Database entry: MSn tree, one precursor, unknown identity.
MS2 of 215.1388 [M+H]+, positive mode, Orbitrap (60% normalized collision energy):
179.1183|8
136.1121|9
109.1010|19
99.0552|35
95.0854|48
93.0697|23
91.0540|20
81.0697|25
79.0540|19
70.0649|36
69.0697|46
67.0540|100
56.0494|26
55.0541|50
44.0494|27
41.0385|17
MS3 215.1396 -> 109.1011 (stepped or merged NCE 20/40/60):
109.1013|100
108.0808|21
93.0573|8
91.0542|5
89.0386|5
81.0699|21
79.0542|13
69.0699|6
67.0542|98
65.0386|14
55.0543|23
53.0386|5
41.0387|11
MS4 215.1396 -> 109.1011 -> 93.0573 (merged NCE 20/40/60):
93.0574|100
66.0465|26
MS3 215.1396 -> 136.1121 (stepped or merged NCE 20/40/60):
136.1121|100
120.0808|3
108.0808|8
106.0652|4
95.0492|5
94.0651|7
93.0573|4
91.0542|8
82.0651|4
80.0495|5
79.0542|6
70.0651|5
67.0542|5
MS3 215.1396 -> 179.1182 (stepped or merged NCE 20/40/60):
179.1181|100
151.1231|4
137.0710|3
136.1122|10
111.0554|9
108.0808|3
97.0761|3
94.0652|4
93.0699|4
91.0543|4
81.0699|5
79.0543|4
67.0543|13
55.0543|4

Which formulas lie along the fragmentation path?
C10H19N2O3+ -(C2H6N2O3)-> C8H13+
C10H19N2O3+ -(CH5NO3)-> C9H14N+
C10H19N2O3+ -(H4O2)-> C10H15N2O+
Formula	C10H18N2O3
Np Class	Alkaloids > Histidine alkaloids
Name	d-Desthiobiotin
Smiles	CC1NC(=O)NC1CCCCCC(=O)O
Main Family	Enterobacteriaceae
